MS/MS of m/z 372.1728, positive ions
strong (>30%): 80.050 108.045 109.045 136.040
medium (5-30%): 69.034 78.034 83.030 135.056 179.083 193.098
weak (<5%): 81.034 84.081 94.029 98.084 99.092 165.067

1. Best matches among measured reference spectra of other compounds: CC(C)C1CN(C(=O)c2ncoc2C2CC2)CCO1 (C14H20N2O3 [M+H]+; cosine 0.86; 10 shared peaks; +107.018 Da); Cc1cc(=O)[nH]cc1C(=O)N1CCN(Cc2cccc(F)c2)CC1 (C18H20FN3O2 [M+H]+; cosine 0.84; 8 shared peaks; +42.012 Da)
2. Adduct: [M+H]+
3. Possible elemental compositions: C20H22FN3O3 (+2.7 ppm), C10H20F3N9O3 (+3.8 ppm), C17H26ClF4NO (+4.4 ppm), C13H19F2N9O2 (+6.9 ppm); 70 CHNOPSFCl formulas within 10 ppm
4. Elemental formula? C20H22FN3O3
5. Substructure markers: 109.045 = fluorobenzyl
6. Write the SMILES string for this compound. O=C(Cc1cccc(F)c1)N1CCCN(C(=O)c2ncoc2C2CC2)CC1
7. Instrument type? Bruker timsTOF Pro 2
8. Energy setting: 60 eV
9. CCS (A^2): 177.8
